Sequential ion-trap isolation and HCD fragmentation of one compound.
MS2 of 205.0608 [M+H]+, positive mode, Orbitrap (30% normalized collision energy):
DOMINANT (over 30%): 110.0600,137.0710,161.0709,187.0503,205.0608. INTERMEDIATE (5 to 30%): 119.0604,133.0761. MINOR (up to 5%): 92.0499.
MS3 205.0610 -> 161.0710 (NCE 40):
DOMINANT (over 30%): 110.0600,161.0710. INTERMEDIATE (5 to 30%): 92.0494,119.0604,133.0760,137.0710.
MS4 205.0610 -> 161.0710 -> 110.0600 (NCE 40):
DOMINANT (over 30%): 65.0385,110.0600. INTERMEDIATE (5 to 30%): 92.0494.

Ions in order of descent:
C10H9N2O3+ -(CO2)-> C9H9N2O+ -(C3HN)-> C6H8NO+
{"formula": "C10H8N2O3", "smiles": "Cc1ccn2c(=O)c(C(=O)O)cnc2c1", "name": "8-methyl-4-oxo-4H-pyrido[1,2-a]pyrimidine-3-carboxylic acid"}
